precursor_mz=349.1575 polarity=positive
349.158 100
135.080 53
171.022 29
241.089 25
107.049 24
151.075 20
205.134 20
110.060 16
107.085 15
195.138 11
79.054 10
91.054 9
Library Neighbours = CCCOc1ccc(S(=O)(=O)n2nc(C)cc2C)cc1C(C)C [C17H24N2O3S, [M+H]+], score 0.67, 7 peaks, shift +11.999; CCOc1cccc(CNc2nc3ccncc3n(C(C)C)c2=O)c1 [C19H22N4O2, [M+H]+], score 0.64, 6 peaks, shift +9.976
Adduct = [M+H]+
Formula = C18H24N2O3S
Fragments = 241.089 C12H17O3S+; 171.022 C6H7N2O2S+; 135.080 C9H11O+
Diagnostic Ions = 91.054 = benzyl/tropylium
Groups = sulfonamide, benzene ring, pyridine
Smiles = CCCOc1ccc(S(=O)(=O)NCc2ccccn2)cc1C(C)C
Instrument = Orbitrap ID-X
Collision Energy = merged NCE 20/30/45/60
